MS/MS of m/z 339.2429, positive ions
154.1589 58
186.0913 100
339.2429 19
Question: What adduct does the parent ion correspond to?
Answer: [M+H]+
Question: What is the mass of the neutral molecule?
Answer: 338.2358
Question: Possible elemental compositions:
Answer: C22H30N2O (-0.6 ppm), C14H34N4O3S (+1.4 ppm), C14H32ClFN6 (-1.4 ppm), C19H31FN2O2 (-3.9 ppm), C15H27FN8 (+4.0 ppm); 7 CHNOPSFCl formulas within 5 ppm
Question: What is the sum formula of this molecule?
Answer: C22H30N2O
Question: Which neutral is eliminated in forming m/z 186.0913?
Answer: C10H19N
Question: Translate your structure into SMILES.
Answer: Cc1[nH]c2c(C)cccc2c(=O)c1CN1CC2(C)CC1CC(C)(C)C2
Question: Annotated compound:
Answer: 2,8-dimethyl-3-[(1,3,3-trimethyl-6-azabicyclo[3.2.1]oct-6-yl)methyl]-4-quinolinol
Question: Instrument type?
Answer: Orbitrap ID-X
Question: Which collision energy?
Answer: 30% (normalized)
